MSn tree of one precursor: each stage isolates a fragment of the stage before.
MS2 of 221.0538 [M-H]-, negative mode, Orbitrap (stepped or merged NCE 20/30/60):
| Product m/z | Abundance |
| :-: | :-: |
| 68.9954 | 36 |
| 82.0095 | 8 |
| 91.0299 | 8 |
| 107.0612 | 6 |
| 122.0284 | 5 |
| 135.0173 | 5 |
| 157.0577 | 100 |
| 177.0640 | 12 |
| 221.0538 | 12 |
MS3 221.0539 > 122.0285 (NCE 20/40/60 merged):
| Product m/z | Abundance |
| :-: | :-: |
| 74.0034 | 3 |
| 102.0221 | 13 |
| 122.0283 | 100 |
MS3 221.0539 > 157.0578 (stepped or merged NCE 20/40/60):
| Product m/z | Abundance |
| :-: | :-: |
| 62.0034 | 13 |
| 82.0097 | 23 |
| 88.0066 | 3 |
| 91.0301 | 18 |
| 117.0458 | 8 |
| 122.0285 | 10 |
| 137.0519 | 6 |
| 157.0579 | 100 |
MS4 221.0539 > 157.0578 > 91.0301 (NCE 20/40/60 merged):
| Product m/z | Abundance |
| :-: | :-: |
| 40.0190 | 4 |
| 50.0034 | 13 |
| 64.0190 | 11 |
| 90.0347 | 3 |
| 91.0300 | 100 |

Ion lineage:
C8H8F3N2O2- -(CHFO2)-> C7H7F2N2- -(C2H4F2)-> C5H3N2-
Which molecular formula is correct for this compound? C8H9F3N2O2
Structure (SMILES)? CCC(C(=O)O)n1ccc(C(F)(F)F)n1
